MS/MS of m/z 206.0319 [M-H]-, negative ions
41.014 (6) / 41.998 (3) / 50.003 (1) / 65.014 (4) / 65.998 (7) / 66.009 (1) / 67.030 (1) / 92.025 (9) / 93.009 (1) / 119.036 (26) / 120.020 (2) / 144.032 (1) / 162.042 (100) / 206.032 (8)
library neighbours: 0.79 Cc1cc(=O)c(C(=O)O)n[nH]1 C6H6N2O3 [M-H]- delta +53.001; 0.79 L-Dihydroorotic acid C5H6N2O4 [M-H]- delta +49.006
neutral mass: 207.0392
candidate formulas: C7H5N5O3 (-0.3 ppm), C5H7F2N5S (+0.7 ppm), C7H13NO2S2 (+2.0 ppm)
formula: C7H5N5O3
fragments: 162.042 C6H4N5O-; 119.036 C5H3N4-; 41.998 CNO-
neutral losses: CO2 (carbon dioxide) to 162.042
class: Organoheterocyclic compounds > Pteridines and derivatives
np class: Alkaloids / Pseudoalkaloids / pteridine alkaloids
groups: carboxylic acid, pyrimidine
smiles: Nc1nc(=O)c2nc(C(=O)O)cnc2[nH]1
name: pterin-6-carboxylic acid
reported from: Capsicum annuum
instrument: Orbitrap ID-X
collision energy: NCE 15/20/60 merged
